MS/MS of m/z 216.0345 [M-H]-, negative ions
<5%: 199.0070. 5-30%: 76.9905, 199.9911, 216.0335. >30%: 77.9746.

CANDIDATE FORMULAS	C8H9ClFN3O (-0.2 ppm), C7H9FN3O2P (+0.6 ppm), C5H12FNO5S (-1.1 ppm), C6H5F2N5O2 (+3.0 ppm); 7 CHNOPSFCl formulas within 5 ppm
FORMULA	C7H9FN3O2P
FRAGMENTS	199.0070 C7H5FN2O2P-; 76.9905 H2N2OP-
GROUPS	amide, benzene ring, aryl fluoride
SMILES	NP(N)(=O)NC(=O)c1ccc(F)cc1
NAME	Flurofamide
INSTRUMENT	Orbitrap ID-X
COLLISION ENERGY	20% (normalized)
